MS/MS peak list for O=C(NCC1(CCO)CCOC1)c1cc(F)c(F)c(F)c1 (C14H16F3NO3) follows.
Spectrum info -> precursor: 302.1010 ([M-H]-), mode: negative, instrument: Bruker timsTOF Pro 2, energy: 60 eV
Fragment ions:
strong (>30%): 111.0056 [C6HF2-]
medium (5-30%): 90.9997 131.0112 [C6H2F3-]
CCS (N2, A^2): 163.7
